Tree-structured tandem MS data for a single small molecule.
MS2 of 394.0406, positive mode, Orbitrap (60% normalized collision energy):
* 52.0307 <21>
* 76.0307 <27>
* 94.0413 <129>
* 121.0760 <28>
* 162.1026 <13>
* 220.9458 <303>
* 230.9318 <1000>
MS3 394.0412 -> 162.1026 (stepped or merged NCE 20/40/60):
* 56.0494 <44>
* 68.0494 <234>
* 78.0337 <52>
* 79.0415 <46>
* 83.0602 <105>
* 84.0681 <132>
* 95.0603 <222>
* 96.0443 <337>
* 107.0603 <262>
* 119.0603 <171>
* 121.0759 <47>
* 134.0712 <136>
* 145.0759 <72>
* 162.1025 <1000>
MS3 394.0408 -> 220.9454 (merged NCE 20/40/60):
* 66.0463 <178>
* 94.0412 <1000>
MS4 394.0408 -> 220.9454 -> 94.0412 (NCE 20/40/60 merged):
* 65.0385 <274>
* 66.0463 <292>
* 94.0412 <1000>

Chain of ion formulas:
C16H17IN3O+ -(C7H5IO)-> C9H12N3+
Adduct: [M+H]+
Formula: C16H16IN3O
Smiles: c1ccc(I)cc1C(=O)N1CCN(c2ccccn2)CC1
Name: 1-(3-iodobenzoyl)-4-pyridin-2-ylpiperazine
